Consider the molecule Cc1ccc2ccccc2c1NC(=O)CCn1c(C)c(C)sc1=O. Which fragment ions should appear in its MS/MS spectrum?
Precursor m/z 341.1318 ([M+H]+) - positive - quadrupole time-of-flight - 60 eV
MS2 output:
85.010 2
87.027 17
102.038 3 C4H8NS+
114.038 41 C5H8NS+
115.055 10
130.033 100 C5H8NOS+
132.029 5
141.071 33 C11H9+
142.033 3 C6H8NOS+
143.074 43 C10H9N+
156.082 2 C11H10N+
158.097 23 C11H12N+
194.098 7 C14H12N+
Ion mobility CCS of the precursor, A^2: 178.5
